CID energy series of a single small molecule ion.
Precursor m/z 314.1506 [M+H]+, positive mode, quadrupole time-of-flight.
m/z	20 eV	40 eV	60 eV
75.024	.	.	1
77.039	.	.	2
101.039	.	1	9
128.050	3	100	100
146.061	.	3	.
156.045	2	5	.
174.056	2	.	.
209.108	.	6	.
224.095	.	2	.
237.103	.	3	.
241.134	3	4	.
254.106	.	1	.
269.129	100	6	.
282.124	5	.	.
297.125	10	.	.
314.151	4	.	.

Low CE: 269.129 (C16H17N2O2+) most intense. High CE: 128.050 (C9H6N+) most intense.
formula	C17H19N3O3
smiles	COCC1(C(N)=O)CCCN1C(=O)c1nccc2ccccc12
